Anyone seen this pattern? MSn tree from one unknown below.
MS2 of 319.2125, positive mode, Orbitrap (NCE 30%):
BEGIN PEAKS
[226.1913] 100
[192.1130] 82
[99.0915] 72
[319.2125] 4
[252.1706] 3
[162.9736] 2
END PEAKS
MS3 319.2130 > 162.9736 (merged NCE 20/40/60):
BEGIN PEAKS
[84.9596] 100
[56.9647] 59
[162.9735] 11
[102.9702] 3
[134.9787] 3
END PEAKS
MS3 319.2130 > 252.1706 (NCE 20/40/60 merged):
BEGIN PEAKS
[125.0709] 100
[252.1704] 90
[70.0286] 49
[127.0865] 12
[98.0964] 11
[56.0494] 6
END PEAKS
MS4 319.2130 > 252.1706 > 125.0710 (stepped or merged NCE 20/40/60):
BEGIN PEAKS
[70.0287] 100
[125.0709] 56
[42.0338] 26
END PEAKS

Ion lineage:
C17H27N4O2+ -(C4H5N)-> C13H22N3O2+ -(C7H13NO)-> C6H9N2O+
adduct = [M+H]+
formula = C17H26N4O2
smiles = CC1CCCCN1C(=O)CN1CCN(C(=O)c2ccc[nH]2)CC1
